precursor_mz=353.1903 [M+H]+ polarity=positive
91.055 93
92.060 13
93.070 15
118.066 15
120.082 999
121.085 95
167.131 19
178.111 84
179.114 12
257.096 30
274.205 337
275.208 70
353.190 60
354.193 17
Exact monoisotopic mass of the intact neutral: 352.1821. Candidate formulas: C11H28N8OS2 (+0.8 ppm), C18H28N2O3S (+2.7 ppm), C15H30ClFN4S (-9.5 ppm); 45 CHNOPSFCl formulas within 10 ppm. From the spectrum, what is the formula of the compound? C18H28N2O3S. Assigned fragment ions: 274.205 C17H26N2O+; 257.096 C11H17N2O3S+; 178.111 C10H14N2O+; 120.082 C8H10N+; 91.055 C7H7+. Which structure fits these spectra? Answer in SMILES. Cc1ccccc1N(CC(=O)N(C)C1CCCCCC1)S(C)(=O)=O. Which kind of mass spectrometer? Bruker timsTOF Pro 2. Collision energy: stepped 20/40/60 eV. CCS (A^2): 182.8.
